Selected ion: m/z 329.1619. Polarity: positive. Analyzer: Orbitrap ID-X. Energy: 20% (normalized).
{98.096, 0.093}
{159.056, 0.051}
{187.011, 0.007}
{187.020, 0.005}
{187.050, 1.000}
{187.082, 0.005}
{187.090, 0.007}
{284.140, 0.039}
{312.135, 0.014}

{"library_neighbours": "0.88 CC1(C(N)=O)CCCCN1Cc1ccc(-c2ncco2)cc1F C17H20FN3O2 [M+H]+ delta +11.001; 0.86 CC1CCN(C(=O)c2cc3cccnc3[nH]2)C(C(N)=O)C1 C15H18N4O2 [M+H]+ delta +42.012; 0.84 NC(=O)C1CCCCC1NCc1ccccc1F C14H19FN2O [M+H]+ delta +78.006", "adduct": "[M+H]+", "formula": "C17H20N4O3", "fragments": "187.050 C10H7N2O2+, 159.056 C9H7N2O+, 98.096 C6H12N+", "groups": "amide; benzene ring", "smiles": "NC(=O)C1(NC(=O)Cn2ncc3ccccc3c2=O)CCCCC1", "name": "1-[2-(1-oxo-1,2-dihydrophthalazin-2-yl)acetamido]cyclohexane-1-carboxamide"}
